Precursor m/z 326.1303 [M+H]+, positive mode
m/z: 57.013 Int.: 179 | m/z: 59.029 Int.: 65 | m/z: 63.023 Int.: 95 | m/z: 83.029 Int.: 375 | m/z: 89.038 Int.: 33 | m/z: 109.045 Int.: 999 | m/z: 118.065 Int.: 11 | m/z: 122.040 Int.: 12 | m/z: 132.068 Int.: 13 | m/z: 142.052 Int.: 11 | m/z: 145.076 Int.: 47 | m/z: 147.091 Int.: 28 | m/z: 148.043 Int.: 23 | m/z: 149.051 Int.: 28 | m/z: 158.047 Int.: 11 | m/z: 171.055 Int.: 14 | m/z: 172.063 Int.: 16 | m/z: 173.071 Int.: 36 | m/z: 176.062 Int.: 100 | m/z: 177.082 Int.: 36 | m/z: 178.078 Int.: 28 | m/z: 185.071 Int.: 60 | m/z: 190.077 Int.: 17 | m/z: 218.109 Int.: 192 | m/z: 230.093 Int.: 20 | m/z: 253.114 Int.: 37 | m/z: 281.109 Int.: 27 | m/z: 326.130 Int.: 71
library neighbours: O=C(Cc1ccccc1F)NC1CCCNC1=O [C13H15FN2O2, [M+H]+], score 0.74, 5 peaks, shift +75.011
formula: C18H16FN3O2
precursor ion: C18H17FN3O2+
fragments: 185.071 C11H9N2O+, 173.071 C10H9N2O+, 145.076 C9H9N2+, 109.045 C7H6F+, 89.038 C7H5+
smiles: Cc1cc2cc(NC(=O)C(=O)NCc3ccc(F)cc3)ccc2[nH]1
instrument: Orbitrap ID-X, MSn scans merged into one pseudo-MS2
collision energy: NCE 20/30/40/45/60 merged
